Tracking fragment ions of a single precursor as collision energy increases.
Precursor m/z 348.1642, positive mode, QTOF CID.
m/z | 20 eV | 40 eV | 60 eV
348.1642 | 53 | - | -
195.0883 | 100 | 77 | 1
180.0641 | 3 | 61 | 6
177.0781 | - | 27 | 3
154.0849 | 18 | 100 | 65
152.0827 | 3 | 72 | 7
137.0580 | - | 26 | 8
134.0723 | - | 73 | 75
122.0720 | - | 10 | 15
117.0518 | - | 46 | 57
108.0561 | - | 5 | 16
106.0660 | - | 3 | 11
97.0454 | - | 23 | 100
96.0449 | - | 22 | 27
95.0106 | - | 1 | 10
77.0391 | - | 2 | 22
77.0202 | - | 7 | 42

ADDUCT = [M+H]+
FORMULA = C14H20F3N5O2
SMILES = O=C(NCc1nnc(C2CCCO2)[nH]1)N1CCCC(C(F)(F)F)C1
NAME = N-{[5-(oxolan-2-yl)-4H-1,2,4-triazol-3-yl]methyl}-3-(trifluoromethyl)piperidine-1-carboxamide
